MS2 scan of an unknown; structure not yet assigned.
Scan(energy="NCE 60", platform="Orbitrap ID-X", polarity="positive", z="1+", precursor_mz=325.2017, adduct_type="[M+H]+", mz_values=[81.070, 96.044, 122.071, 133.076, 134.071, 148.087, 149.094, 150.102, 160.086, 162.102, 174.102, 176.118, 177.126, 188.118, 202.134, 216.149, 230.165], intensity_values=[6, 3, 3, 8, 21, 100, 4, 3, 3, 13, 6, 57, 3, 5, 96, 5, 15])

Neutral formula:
C19H24N4O
2D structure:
C1(COc2ccncc2)CCCN(c2cc(C3CCC3)ncn2)C1
